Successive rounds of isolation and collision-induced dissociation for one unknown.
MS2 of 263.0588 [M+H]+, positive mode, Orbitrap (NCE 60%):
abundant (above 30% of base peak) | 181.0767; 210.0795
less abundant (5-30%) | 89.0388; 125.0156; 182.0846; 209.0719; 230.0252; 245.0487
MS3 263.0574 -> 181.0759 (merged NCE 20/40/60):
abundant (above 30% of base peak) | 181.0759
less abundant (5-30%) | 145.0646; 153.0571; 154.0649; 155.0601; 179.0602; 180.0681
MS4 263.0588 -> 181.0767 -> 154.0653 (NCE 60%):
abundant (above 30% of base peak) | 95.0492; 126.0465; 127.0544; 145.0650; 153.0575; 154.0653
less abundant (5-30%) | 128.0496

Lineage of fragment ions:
C13H12ClN2O2+ -(CH3ClO2)-> C12H9N2+ -(CHN)-> C11H8N+
Question: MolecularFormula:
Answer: C13H11ClN2O2
Question: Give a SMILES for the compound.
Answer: Cc1c(Cl)cccc1Nc1ncccc1C(=O)O
Question: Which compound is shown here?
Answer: Clonixin
